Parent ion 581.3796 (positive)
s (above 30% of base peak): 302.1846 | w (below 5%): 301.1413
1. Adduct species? [2M+Na]+
2. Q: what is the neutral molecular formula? C15H25N3O2
3. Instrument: Bruker timsTOF Pro 2
4. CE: stepped 20/40/60 eV
5. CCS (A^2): 247.6
